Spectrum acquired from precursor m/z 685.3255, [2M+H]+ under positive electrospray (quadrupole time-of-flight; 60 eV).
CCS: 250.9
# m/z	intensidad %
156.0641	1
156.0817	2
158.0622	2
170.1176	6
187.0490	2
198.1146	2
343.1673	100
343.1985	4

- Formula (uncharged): C19H22N2O4
- Product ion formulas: 170.1176 C9H16NO2+
- Putative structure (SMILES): CC(C)C1(C(=O)O)CCN(C(=O)Cn2ccc(=O)c3ccccc32)C1
- Identify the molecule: 1-[2-(4-oxo-1,4-dihydroquinolin-1-yl)acetyl]-3-(propan-2-yl)pyrrolidine-3-carboxylic acid
